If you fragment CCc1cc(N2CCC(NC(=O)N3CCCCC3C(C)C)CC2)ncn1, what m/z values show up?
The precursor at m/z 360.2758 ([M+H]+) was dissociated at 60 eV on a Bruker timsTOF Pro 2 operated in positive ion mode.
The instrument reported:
x 233.1404, abundance 100
x 218.1172, abundance 9
x 190.1346, abundance 45
x 136.0874, abundance 36
x 109.0763, abundance 3
Collision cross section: 198.0
